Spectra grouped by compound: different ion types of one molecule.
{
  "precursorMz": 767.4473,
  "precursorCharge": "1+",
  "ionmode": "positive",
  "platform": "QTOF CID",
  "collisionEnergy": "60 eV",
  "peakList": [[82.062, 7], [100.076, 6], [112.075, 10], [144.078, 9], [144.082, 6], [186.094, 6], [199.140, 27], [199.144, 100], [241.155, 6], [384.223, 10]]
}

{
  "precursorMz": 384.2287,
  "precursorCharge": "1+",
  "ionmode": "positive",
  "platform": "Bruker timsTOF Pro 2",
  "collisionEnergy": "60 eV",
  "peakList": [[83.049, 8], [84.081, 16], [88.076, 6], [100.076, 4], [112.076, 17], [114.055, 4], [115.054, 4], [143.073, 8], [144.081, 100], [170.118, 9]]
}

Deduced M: 383.2200 from 767.4473 as [2M+H]+, 383.2214 from 384.2287 as [M+H]+.
1. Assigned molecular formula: C22H29N3O3
2. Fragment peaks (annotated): from the [M+H]+ precursor, 170.118 C9H16NO2+, 144.081 C10H10N+, 143.073 C10H9N+, 112.076 C6H10NO+, 84.081 C5H10N+
3. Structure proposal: Cc1ccc2[nH]cc(CCC(=O)N3CC(C)C(C(=O)N4CCOCC4)C3)c2c1
